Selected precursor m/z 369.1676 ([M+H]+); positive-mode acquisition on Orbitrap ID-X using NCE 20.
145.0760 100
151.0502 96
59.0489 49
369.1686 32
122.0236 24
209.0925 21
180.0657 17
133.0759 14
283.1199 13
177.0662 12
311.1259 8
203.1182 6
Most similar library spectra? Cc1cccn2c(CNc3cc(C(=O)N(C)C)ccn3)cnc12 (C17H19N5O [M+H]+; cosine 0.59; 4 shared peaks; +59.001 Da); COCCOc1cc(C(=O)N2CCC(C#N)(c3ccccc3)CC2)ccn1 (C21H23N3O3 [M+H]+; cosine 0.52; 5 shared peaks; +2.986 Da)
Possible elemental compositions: C15H29FN2O3S2 (-0.1 ppm), C18H20N6O3 (+1.7 ppm), C10H24N8O5S (+3.5 ppm), C23H22F2O2 (+4.2 ppm); 39 CHNOPSFCl formulas within 5 ppm
Molecular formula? C18H20N6O3
SMILES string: COCCOc1cc(C(=O)NCc2nnnn2-c2ccc(C)cc2)ccn1
